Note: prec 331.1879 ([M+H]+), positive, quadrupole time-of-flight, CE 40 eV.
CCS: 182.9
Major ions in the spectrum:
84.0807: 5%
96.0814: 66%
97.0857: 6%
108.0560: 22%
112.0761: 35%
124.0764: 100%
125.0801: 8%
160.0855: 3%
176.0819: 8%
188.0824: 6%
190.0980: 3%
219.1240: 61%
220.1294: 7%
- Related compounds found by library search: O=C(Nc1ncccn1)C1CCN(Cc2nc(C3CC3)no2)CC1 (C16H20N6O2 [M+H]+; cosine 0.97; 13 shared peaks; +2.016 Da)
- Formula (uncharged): C16H22N6O2
- Interpreted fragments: 219.1240 C11H15N4O+, 124.0764 C7H10NO+, 96.0814 C6H10N+
- Propose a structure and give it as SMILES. CCCc1noc(CN2CCC(C(=O)Nc3ncccn3)CC2)n1
